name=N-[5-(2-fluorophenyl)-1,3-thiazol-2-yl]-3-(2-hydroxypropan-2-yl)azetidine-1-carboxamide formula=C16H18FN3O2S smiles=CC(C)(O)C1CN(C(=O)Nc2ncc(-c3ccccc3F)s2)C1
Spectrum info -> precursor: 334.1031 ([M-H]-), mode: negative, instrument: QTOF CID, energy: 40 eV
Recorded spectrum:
s [> 30 %]: 147.015 172.010 [C9H4N2S-] 192.016 [C9H5FN2S-] 193.024 [C9H6FN2S-] 334.105 [C16H17FN3O2S-]. m [5–30 %]: 173.018 [C9H5N2S-] 182.094 248.030 [C11H7FN3OS-].
Collision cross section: 185.3
